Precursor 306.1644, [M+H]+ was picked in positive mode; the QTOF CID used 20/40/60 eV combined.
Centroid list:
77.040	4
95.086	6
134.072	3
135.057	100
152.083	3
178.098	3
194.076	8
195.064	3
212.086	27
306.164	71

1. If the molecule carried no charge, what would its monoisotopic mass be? 305.1562
2. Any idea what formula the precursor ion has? C16H24N3OS+
3. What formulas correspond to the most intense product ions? 212.086 C9H14N3OS+, 194.076 C9H12N3S+, 135.057 C7H7N2O+, 95.086 C7H11+
4. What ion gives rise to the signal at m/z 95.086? C7H11+
5. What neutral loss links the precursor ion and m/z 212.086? C7H10
6. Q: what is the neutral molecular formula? C16H23N3OS
7. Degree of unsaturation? 7
8. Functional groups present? amide; thioether; pyrazole
9. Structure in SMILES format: O=C(c1n[nH]c2c1CCC2)N1CCSC2(CCCCC2)C1
